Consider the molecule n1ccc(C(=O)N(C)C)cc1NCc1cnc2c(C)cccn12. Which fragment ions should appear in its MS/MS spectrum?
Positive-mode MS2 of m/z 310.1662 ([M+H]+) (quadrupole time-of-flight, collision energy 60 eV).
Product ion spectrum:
# low, <5%
65.039, 78.034 [C5H4N+], 91.054, 104.049, 132.067 [C8H8N2+], 149.071 [C8H9N2O+], 178.098 [C9H12N3O+]
# mid, 5-30%
72.044 [C3H6NO+], 117.058, 119.061 [C7H7N2+], 130.052 [C8H6N2+], 131.061 [C8H7N2+], 133.076 [C8H9N2+], 144.069 [C9H8N2+]
# high, >30%
92.050 [C6H6N+], 145.076 [C9H9N2+]
Ion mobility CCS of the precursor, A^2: 177.9
